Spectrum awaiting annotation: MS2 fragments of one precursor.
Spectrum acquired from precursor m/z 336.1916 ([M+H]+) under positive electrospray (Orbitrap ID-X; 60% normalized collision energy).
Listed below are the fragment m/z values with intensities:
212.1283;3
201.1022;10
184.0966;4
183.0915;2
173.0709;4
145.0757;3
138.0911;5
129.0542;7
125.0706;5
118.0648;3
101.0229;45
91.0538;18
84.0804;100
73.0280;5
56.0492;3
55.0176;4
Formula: C17H25N3O4
Smiles: CCOC(=O)CCC(=O)N1CCCC(Oc2nc(C)cc(C)n2)C1
